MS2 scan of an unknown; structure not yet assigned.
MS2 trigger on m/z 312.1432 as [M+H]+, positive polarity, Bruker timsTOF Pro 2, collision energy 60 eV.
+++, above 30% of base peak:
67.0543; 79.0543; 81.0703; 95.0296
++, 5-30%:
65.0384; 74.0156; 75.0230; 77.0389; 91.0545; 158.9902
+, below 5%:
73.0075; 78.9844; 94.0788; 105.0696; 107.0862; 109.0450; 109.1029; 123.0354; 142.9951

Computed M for [M+H]+: 312.1432 - 1.0073 = 311.1359
Of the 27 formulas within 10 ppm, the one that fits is C16H22FNO2S (+1.3 ppm, RDBE 6).
Here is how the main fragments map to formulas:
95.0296 C6H4F+, loss of C10H19NO2S
81.0703 C6H9+, loss of C10H14FNO2S
79.0543 C6H7+, loss of C10H16FNO2S
77.0389 C6H5+, loss of C10H18FNO2S; phenyl
75.0230 C6H3+, loss of C10H20FNO2S
67.0543 C5H7+, loss of C11H16FNO2S
65.0384 C5H5+, loss of C11H18FNO2S
Fragments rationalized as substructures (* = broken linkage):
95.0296 *c1ccc(F)cc1
79.0543 *c1ccc(*)cc1
77.0389 *c1ccc(*)cc1
75.0230 *c1ccc(*)cc1
Annotation: O=S(=O)(CCNC1(C2CCC2)CCC1)c1ccc(F)cc1, C16H22FNO2S
Isomeric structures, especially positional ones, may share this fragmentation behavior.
